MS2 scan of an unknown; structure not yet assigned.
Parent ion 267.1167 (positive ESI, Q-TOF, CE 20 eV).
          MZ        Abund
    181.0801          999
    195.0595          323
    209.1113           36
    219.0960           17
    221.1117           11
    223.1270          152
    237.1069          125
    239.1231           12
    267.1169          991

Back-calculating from [M+H]+, 267.1167 - 1.0073 yields a neutral mass of 266.1094 Da.
Accurate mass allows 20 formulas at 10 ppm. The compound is C13H18N2O2S (+2.0 ppm, 6 rings plus double bonds).
Annotated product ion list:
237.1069 C12H17N2OS+, loss of formaldehyde (CH2O)
223.1270 C12H19N2S+, loss of CO2
209.1113 C11H17N2S+, loss of C2H2O2
195.0595 C9H11N2OS+, loss of C4H8O
181.0801 C9H13N2S+, loss of C4H6O2
Substructures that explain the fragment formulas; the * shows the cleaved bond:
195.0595 *C(=O)Nc1nc2c(s1)CCC2(C)C
Record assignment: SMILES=CC1(C(=O)Nc2nc3c(s2)CCC3(C)C)COC1; formula=C13H18N2O2S
